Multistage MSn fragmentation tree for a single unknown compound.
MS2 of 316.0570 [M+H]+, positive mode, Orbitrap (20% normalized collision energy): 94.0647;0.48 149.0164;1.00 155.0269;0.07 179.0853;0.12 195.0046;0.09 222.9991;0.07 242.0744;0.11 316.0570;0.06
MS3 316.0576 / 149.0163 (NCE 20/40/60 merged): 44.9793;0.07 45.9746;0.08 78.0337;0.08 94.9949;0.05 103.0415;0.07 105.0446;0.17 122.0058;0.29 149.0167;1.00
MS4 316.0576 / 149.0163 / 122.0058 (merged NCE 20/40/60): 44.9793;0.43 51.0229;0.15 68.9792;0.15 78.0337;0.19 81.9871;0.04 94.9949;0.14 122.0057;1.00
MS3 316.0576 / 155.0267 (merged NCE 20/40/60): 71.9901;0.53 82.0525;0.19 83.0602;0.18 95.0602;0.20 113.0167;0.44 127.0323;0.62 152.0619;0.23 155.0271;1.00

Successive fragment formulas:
C15H14N3OS2+, minus C8H9NOS gives C7H5N2S+, minus CHN gives C6H4NS+
formula: C15H13N3OS2
smiles: O=C(CSCc1ccc2nsnc2c1)Nc1ccccc1
